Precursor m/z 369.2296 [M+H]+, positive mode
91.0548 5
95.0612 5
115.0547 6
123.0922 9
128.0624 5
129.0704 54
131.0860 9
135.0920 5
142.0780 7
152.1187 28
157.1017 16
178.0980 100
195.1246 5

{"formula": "C21H28N4O2", "fragments": "178.0980 C9H12N3O+, 157.1017 C12H13+, 152.1187 C8H14N3+, 142.0780 C11H10+, 131.0860 C10H11+, 129.0704 C10H9+, 123.0922 C7H11N2+, 115.0547 C9H7+", "rdbe": "10", "smiles": "O=C(NC(CC1CCOC1)c1ccccc1)N1CCCC(c2ncc[nH]2)C1", "instrument": "Bruker timsTOF Pro 2", "collision_energy": "40 eV", "ccs": "190.3"}
